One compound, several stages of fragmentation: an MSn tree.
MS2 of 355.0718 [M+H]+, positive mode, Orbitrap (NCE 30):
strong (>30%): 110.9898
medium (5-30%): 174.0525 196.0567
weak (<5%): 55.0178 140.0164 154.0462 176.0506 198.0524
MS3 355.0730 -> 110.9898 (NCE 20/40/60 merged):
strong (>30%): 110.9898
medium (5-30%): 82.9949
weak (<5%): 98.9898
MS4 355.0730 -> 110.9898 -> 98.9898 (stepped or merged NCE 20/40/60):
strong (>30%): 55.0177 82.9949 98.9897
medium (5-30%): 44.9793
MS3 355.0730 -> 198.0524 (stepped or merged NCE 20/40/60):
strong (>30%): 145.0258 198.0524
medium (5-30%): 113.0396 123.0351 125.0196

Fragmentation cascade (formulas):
C16H14F3N2O2S+ -(C11H11F3N2O)-> C5H3OS+ -(C)-> C4H3OS+
C16H14F3N2O2S+ -(C6H7NO2S)-> C10H7F3N+
Assigned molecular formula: C16H13F3N2O2S. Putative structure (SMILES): O=C(Nc1ccccc1C(F)(F)F)C1CN(C(=O)c2cccs2)C1.
